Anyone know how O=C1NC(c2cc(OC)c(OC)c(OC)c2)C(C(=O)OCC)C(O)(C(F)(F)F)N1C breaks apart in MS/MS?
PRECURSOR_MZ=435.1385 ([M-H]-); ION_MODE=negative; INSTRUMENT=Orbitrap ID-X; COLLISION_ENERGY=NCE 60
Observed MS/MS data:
- > 30 %: 41.9980 68.9950 73.0399 113.0235
- 5–30 %: 136.9846 179.0702
